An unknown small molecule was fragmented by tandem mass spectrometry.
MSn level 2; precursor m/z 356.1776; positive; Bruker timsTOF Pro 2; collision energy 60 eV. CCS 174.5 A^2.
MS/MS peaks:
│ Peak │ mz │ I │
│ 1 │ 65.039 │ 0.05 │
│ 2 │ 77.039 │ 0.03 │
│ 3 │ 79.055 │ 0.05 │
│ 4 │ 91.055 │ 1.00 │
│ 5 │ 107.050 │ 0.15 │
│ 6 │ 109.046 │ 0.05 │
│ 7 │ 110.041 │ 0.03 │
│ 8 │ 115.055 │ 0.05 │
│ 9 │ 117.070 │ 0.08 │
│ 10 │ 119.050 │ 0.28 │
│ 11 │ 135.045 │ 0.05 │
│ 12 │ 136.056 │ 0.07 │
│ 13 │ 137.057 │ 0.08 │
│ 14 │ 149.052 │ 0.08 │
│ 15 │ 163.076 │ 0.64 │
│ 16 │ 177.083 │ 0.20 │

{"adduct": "[M+H]+", "neutral_mass": "355.1696", "precursor_ion": "C20H23FN3O2+", "fragments": "177.083 C10H10FN2+, 163.076 C10H11O2+, 91.055 C7H7+", "diagnostic_ions": "109.046 = fluorobenzyl; 91.055 = benzyl/tropylium; 77.039 = phenyl", "formula": "C20H22FN3O2", "rdbe": "11", "groups": "secondary amine, benzene ring, imidazole, aryl fluoride", "name": "[1-(2,3-dihydro-1,4-benzodioxin-6-yl)ethyl][(1-ethyl-4-fluoro-1H-1,3-benzodiazol-2-yl)methyl]amine", "smiles": "c1(C(C)NCc2nc3c(F)cccc3n2CC)ccc2c(c1)OCCO2"}
